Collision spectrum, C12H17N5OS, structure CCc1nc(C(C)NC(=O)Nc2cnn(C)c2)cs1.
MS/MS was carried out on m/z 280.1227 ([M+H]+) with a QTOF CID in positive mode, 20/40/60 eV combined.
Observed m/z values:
major (>30%)	140.053
moderate (5-30%)	157.080,141.061,125.030,85.011
minor (<5%)	124.051
CCS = 165.0
